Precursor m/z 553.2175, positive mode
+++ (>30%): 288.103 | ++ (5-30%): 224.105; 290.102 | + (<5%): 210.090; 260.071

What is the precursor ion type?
[2M+Na]+
What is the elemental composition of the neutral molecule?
C14H19NO2S
Elemental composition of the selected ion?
C28H38N2NaO4S2+
What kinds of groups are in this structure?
amide; benzene ring
Any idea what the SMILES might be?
CS(=O)CCNC(=O)C1(c2ccccc2)CCC1
MS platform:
Bruker timsTOF Pro 2
Collision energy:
20/40/60 eV combined
CCS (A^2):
234.1
